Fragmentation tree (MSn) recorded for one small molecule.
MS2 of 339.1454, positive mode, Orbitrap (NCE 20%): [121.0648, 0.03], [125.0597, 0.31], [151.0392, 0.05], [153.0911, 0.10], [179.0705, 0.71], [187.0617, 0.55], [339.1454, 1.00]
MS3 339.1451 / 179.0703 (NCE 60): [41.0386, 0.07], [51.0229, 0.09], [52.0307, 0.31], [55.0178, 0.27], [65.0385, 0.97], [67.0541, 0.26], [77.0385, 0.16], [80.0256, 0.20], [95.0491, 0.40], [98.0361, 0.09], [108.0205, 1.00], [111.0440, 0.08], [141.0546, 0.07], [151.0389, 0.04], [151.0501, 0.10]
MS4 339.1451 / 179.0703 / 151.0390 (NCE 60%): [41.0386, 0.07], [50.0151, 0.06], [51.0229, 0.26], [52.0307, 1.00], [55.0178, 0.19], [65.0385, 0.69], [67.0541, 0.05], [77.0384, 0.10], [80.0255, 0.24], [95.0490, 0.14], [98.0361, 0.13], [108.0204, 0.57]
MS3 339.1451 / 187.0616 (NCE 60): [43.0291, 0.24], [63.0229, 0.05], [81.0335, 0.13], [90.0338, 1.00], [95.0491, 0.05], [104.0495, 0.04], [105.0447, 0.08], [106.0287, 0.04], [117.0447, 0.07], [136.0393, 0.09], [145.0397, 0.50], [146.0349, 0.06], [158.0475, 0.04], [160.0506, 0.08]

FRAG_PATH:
C18H19N4O3+, minus C8H8N4 gives C10H11O3+, minus C2H4 gives C8H7O3+
C18H19N4O3+, minus C9H12O2 gives C9H7N4O+
- Identify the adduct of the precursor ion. [M+H]+
- Formula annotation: C18H18N4O3
- SMILES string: CCOc1ccc(C(=O)Nc2cccc(-c3ncn[nH]3)c2)cc1OC
